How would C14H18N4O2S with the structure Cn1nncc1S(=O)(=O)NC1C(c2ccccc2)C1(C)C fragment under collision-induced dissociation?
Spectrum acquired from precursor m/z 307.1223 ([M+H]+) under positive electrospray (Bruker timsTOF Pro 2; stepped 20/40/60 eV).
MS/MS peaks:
91.055 [12] 105.071 [4] 115.055 [4] 117.071 [8] 130.078 [4]
145.102 [19] 163.029 [100] 307.123 [6]
Collision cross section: 170.0
